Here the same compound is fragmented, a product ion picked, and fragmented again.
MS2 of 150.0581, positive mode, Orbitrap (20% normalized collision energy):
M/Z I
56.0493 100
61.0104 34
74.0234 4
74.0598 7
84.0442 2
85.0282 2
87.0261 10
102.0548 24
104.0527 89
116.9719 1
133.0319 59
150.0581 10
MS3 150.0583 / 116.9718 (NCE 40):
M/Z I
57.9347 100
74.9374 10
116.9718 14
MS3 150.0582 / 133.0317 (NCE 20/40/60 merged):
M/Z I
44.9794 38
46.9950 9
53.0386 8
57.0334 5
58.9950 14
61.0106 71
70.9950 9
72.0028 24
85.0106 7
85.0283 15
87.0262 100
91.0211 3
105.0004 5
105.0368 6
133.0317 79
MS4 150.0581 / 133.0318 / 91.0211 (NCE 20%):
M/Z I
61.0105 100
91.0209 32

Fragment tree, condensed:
C5H12NO2S+, minus H3N gives C5H9O2S+, minus C2H2O gives C3H7OS+
What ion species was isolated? [M+H]+
Which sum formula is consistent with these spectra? C5H11NO2S
Chemical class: Organic acids and derivatives > Carboxylic acids and derivatives > Amino acids, peptides, and analogues
Annotation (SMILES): CSCCC(N)C(=O)O
State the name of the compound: methionine
Reported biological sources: Caenorhabditis elegans, Homo sapiens, Escherichia coli, Saccharomyces cerevisiae and others
